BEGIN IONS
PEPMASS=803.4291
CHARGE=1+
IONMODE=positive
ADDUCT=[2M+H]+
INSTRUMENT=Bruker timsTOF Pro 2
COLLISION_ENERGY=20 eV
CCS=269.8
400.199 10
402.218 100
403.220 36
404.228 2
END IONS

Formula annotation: C25H27N3O2
